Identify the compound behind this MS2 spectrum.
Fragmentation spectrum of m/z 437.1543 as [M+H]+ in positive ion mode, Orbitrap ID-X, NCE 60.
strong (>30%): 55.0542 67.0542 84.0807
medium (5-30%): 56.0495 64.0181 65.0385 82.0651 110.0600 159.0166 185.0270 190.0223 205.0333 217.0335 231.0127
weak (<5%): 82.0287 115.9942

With [M+H]+ as the ion type, we get M = 437.1543 - 1.0073 = 436.1470.
Elemental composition C19H19F3N6O3 (-0.1 ppm, RDBE 12), picked from 118 formulas within 5 ppm.
Peak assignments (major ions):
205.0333 C6H4F3N4O+, loss of C13H16N2O2
185.0270 C6H3F2N4O+, loss of C13H17FN2O2
110.0600 C6H8NO+, loss of C13H12F3N5O2
84.0807 C5H10N+, loss of C14H10F3N5O3
82.0651 C5H8N+, loss of C14H12F3N5O3
67.0542 C5H7+, loss of C14H13F3N6O3
65.0385 C5H5+, loss of C14H15F3N6O3
56.0495 C3H6N+, loss of C16H14F3N5O3
55.0542 C4H7+, loss of C15H13F3N6O3
So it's COc1ccccc1NC(=O)N1CCC(COc2ccc3nnc(C(F)(F)F)n3n2)C1, which fits C19H19F3N6O3.
